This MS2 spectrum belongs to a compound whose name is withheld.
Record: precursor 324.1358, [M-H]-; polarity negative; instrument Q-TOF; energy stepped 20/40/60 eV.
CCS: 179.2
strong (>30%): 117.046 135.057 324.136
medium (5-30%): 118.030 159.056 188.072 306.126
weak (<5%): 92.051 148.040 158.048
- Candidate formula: C18H19N3O3
- Deduced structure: c1(NC(=O)CN2CC(C)Oc3ccccc32)ccccc1C(N)=O
